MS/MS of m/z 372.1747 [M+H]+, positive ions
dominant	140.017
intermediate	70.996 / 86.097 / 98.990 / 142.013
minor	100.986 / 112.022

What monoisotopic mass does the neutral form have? 371.1667
Formula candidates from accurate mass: C20H25N3O2S (+1.8 ppm), C17H24ClF2N5 (-3.8 ppm), C14H28Cl2FN5O (+5.2 ppm); 71 CHNOPSFCl formulas within 10 ppm
Elemental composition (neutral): C20H25N3O2S
Which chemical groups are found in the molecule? amide; benzene ring; piperidine; thiazole
Enter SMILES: Cc1nc(C(=O)NC(Cc2ccccc2)C(=O)N2CCCCC2)c(C)s1
MS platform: Bruker timsTOF Pro 2
CE: 60 eV
CCS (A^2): 190.1
